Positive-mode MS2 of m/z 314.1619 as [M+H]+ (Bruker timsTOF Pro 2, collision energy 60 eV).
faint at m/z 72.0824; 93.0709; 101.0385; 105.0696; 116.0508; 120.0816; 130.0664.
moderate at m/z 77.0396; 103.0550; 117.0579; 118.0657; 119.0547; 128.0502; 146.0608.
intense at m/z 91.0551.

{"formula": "C16H19N5O2", "smiles": "CC(C)C1NC(=O)N(Cc2ccc(Cn3cncn3)cc2)C1=O"}
